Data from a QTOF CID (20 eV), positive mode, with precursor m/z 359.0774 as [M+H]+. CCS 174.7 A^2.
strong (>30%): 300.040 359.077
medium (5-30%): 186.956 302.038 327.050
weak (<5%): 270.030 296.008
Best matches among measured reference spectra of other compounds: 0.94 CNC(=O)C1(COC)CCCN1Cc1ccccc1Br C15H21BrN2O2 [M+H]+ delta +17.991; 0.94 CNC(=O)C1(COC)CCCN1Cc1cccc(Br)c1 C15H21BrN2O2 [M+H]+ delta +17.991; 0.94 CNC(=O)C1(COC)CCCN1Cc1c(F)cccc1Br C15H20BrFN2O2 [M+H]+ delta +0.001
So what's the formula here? C15H20BrFN2O2
Can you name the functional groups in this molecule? amide, methoxy, tertiary amine, benzene ring, pyrrolidine, aryl fluoride, aryl bromide
Connectivity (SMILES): CNC(=O)C1(COC)CCCN1Cc1ccc(F)c(Br)c1
